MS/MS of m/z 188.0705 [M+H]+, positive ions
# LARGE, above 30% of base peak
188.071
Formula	C11H9NO2
Instrument	Orbitrap ID-X
Collision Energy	20% (normalized)
